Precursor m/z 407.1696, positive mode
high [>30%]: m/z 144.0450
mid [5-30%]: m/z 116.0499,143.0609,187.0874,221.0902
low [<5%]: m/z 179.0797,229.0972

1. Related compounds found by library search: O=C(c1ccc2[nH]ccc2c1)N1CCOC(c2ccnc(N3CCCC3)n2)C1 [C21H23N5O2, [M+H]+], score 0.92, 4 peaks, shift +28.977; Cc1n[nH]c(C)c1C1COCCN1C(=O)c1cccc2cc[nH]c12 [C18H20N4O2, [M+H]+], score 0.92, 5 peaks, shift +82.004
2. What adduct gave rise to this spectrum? [M+H]+
3. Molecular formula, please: C20H21F3N4O2
4. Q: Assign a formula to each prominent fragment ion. 221.0902 C9H12F3N2O+, 143.0609 C9H7N2+, 116.0499 C8H6N+
5. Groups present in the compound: amide, benzene ring, indole, morpholine, pyrazole, trifluoromethyl
6. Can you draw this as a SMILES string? Cc1nn(CC(F)(F)F)c(C)c1C1COCCN1C(=O)c1cccc2cc[nH]c12
7. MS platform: Bruker timsTOF Pro 2
8. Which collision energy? 40 eV
9. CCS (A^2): 194.4
